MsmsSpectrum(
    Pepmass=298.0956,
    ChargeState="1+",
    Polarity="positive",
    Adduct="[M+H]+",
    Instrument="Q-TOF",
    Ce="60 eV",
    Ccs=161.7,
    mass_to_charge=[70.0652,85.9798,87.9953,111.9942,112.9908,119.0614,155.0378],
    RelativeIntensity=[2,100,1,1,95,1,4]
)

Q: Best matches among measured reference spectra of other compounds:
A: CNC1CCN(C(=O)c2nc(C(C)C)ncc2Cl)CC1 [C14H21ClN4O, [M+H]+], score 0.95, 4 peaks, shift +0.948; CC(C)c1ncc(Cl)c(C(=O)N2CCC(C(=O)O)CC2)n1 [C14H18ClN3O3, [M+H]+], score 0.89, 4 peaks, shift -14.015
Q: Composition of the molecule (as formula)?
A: C13H16ClN3O3
Q: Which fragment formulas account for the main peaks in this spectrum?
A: 155.0378 C7H8ClN2+, 112.9908 C4H2ClN2+
Q: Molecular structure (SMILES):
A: CC(C)c1ncc(Cl)c(C(=O)N2CCCC2C(=O)O)n1
